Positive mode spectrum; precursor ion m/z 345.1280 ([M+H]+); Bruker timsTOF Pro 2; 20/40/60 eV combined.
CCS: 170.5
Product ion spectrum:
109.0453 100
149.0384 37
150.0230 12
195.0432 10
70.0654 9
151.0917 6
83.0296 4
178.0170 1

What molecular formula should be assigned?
C15H21FN2O4S
Any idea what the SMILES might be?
CCC(Cc1ccc(F)cc1)NS(=O)(=O)N1CCCC1C(=O)O
